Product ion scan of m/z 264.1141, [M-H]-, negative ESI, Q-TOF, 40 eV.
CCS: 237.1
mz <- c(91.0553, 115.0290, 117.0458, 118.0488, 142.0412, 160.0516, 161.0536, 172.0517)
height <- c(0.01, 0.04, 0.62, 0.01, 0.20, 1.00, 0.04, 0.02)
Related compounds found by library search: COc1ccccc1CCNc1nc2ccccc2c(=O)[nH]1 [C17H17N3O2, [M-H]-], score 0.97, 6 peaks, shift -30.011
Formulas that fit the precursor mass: C8H16F5N3O (+0.1 ppm), C16H15N3O (-0.5 ppm), C8H17ClFN7 (-1.6 ppm), C11H15F4N3 (+4.4 ppm), C13H16FN3O2 (-4.8 ppm); 12 CHNOPSFCl formulas within 10 ppm
Proposed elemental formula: C16H15N3O
Best-matching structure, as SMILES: O=c1[nH]c(NCCc2ccccc2)nc2ccccc12
Name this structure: 2-[(2-phenylethyl)amino]-3,4-dihydroquinazolin-4-one
